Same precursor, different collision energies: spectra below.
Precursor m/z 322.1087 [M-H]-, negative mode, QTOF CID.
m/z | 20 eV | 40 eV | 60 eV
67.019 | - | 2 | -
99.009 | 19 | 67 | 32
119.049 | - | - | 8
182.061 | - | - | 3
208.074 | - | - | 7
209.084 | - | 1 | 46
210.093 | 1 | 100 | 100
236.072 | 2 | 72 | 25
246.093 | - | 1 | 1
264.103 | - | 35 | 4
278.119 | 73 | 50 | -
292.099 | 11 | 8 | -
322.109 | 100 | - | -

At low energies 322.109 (C19H16NO4-) dominates the spectrum; 210.093 (C14H12NO-) does so at high energies.
- Assign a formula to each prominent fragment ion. 292.099 C18H14NO3-, 278.119 C18H16NO2-, 264.103 C17H14NO2-, 236.072 C15H10NO2-, 210.093 C14H12NO-, 99.009 C4H3O3-
- Molecular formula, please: C19H17NO4
- Compound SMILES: O=C(O)C1CC(=O)N(c2cccc(-c3ccc4c(c3)CCO4)c2)C1
- Annotated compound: 1-[3-(2,3-dihydro-1-benzofuran-5-yl)phenyl]-5-oxopyrrolidine-3-carboxylic acid
